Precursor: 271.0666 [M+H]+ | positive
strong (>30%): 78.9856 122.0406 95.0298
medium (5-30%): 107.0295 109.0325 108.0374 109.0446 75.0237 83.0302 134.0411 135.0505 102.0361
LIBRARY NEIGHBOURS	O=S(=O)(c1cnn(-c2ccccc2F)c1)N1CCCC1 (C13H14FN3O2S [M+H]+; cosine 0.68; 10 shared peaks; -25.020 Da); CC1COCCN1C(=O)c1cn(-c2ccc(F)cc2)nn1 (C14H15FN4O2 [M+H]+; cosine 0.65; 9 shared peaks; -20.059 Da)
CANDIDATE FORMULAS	C9H18O5S2 (-0.9 ppm), C10H11FN4O2S (+2.4 ppm), C14H16Cl2O (+5.6 ppm), C12H12ClFN2O2 (+8.1 ppm); 33 CHNOPSFCl formulas within 10 ppm
FORMULA	C10H11FN4O2S
SMILES	CS(=O)(=O)CCn1nnc(-c2cccc(F)c2)n1
INSTRUMENT	Bruker timsTOF Pro 2
COLLISION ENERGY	60 eV
